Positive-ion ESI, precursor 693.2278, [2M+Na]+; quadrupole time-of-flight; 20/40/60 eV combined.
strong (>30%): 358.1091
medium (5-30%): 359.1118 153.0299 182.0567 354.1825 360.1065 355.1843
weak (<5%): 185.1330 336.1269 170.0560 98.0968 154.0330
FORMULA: C17H21NO4S
SMILES: C1(NS(=O)(=O)c2ccc(OC)c3ccccc23)CCCCC1O
